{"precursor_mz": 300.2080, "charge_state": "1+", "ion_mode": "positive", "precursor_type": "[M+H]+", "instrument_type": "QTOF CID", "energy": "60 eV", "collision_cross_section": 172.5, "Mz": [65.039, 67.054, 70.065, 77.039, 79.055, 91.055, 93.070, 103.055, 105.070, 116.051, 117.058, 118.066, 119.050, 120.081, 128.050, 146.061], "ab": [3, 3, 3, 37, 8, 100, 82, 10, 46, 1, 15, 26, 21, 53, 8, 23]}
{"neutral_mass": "299.1998", "precursor_ion": "C18H26N3O+", "fragments": "120.081 C8H10N+; 105.070 C8H9+; 93.070 C7H9+; 91.055 C7H7+; 77.039 C6H5+", "diagnostic_ions": "91.055 = benzyl/tropylium, 77.039 = phenyl", "formula": "C18H25N3O", "rdbe": "8", "groups": "tertiary amine; urea; benzene ring; pyrrolidine", "smiles": "N(C(=O)NCc1ccccc1CN1CCCC1)C1CC=CC1", "name": "3-(cyclopent-3-en-1-yl)-1-({2-[(pyrrolidin-1-yl)methyl]phenyl}methyl)urea"}
